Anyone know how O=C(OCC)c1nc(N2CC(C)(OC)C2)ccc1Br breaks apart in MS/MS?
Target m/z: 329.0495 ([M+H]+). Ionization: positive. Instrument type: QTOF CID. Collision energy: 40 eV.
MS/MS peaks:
strong (>30%): 182.956 [C6H4BrN2+]
medium (5-30%): 255.014 [C10H12BrN2O+] 155.945 [C5H3BrN+] 103.030 175.087 [C10H11N2O+] 144.069 [C9H8N2+]
weak (<5%): 161.072 [C9H9N2O+] 176.094 [C10H12N2O+] 85.066 [C5H9O+] 222.986 [C9H8BrN2+] 143.061 [C9H7N2+] 239.989 [C9H9BrN2O+]
